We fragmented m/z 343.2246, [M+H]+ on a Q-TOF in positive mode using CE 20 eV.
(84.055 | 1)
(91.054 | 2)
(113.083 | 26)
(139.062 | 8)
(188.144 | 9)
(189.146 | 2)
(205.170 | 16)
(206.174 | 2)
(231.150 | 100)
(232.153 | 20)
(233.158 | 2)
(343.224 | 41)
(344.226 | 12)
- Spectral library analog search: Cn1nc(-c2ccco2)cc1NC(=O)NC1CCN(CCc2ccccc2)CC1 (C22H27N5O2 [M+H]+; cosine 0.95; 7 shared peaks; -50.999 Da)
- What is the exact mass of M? 342.2168
- What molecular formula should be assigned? C18H26N6O
- Fragment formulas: 231.150 C14H19N2O+; 205.170 C13H21N2+; 113.083 C4H9N4+
- Connectivity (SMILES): CC1CN(Cc2ccccc2)CCC1NC(=O)NCc1ncnn1C
